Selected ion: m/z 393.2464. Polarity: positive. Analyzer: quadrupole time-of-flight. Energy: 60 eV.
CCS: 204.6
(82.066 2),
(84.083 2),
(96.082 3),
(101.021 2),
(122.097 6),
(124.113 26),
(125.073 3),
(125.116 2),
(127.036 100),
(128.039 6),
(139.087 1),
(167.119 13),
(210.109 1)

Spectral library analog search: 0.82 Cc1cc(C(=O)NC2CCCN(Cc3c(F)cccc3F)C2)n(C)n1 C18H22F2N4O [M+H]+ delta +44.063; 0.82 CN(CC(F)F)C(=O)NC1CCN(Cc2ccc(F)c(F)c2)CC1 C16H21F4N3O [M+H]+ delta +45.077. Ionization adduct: [M+H]+. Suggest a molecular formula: C21H30F2N4O. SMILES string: O=C(NC1CCN(Cc2ccc(F)c(F)c2)CC1)NC1CCN(C2CC2)CC1.
